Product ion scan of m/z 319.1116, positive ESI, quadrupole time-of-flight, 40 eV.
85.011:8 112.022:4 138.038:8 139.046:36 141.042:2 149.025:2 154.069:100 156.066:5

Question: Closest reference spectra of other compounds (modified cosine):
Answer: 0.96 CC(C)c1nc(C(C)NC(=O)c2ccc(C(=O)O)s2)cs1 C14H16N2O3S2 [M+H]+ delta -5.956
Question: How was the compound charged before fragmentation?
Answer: [M+H]+
Question: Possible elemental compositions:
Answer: C12H21ClF2O5 (-0.7 ppm), C16H18N2O3S (+1.6 ppm), C18H19ClO3 (+6.4 ppm); 64 CHNOPSFCl formulas within 10 ppm
Question: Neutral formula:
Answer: C16H18N2O3S
Question: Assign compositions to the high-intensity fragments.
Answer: 154.069 C8H12NS+, 139.046 C7H9NS+, 138.038 C7H8NS+, 112.022 C5H6NS+
Question: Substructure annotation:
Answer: carboxylic acid; amide; benzene ring; thiazole
Question: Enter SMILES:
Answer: CC(C)c1nc(C(C)NC(=O)c2ccc(C(=O)O)cc2)cs1
